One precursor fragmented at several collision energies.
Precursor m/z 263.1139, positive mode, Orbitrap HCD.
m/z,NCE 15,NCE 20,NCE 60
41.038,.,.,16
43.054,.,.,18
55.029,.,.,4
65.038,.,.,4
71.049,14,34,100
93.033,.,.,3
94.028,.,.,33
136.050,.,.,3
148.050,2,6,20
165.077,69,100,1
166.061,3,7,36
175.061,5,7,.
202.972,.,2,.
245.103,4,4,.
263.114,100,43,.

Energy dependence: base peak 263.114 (C12H15N4O3+) at low CE -> 71.049 (C4H7O+) at high CE.
1. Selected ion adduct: [M+H]+
2. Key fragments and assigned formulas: 166.061 C7H8N3O2+, 165.077 C7H9N4O+, 148.050 C7H6N3O+, 94.028 C5H4NO+, 71.049 C4H7O+, 43.054 C3H7+, 41.038 C3H5+
3. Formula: C12H14N4O3
4. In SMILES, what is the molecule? n1[nH]c(CNC(=O)C2CCCO2)nc1-c1ccco1
